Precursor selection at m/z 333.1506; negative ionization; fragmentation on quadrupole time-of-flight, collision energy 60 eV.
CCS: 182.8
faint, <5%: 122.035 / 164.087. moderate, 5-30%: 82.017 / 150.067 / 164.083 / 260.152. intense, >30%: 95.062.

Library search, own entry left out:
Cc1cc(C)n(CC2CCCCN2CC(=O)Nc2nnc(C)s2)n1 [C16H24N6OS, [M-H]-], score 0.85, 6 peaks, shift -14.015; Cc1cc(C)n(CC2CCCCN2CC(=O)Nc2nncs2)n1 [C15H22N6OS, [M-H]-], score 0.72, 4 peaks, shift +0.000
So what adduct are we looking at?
[M-H]-
Elemental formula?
C15H22N6OS
Interpreted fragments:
95.062 C5H7N2-
Compound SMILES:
Cc1cc(C)n(CC2CCCN2CC(=O)Nc2nnc(C)s2)n1
